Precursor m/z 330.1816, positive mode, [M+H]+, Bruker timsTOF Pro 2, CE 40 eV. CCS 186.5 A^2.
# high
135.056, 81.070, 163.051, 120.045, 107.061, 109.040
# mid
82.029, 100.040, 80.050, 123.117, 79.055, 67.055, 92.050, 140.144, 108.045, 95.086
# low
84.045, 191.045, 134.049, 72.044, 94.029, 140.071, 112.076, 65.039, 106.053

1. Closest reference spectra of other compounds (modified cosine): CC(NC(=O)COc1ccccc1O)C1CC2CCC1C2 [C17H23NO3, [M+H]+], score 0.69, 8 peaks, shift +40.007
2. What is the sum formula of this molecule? C18H23N3O3
3. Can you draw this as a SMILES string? O=C(CCc1nc(-c2ccoc2)no1)NC1CC1C1CCCCC1
